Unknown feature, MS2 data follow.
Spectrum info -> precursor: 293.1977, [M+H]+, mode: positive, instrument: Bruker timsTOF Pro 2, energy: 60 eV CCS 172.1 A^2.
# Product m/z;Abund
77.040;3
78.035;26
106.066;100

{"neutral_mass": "292.1899", "precursor_ion": "C15H25N4O2+", "fragments": "106.066 C7H8N+, 78.035 C5H4N+", "formula": "C15H24N4O2", "rdbe": "6", "groups": "amide, urea, pyridine", "smiles": "CCC(C)NC(=O)CCNC(=O)NC(C)c1ccccn1"}
